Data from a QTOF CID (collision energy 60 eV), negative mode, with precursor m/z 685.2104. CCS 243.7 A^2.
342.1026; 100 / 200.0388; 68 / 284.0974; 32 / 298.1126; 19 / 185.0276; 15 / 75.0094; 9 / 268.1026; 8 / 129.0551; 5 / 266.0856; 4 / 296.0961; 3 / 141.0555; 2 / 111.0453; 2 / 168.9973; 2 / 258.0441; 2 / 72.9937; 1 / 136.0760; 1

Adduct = [2M-H]-
Formula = C15H21NO6S
Smiles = COCc1cccc(S(=O)(=O)N2CCC(OCC(=O)O)CC2)c1
Name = 2-({1-[3-(methoxymethyl)benzenesulfonyl]piperidin-4-yl}oxy)acetic acid
